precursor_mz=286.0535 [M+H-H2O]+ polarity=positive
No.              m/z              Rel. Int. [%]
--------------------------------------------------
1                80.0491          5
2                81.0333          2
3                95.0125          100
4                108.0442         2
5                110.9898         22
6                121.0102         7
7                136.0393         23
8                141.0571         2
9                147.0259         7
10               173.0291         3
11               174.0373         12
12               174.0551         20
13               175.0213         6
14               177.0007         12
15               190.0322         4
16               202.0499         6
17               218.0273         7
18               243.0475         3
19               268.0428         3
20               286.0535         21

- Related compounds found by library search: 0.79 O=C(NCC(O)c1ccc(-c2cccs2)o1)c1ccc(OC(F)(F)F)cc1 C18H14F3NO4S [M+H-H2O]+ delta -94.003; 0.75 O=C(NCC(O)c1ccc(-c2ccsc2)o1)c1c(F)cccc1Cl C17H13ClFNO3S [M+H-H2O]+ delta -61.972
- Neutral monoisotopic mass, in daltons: 303.0565
- Candidate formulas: C15H13NO4S (+0.9 ppm), C10H11ClF5N3 (+2.1 ppm), C8H8ClF2N9 (+2.8 ppm), C10H14ClN5O2S (+3.7 ppm); 26 CHNOPSFCl formulas within 5 ppm
- Composition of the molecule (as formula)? C15H13NO4S
- Lost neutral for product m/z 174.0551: C5H4OS
- Which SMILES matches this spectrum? O=C(NCC(O)c1ccc(-c2cccs2)o1)c1ccco1
- Instrument: Orbitrap ID-X
- CE: merged NCE 15/20/60
